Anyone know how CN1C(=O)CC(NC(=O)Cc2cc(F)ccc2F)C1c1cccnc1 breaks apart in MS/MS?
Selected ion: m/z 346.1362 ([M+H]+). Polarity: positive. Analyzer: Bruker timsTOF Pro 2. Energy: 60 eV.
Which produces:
S > 30 %: 91.0555; 117.0580; 118.0660; 127.0364 [C7H5F2+]; 131.0623; 132.0694; 147.0926; 175.0874
CCS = 183.3
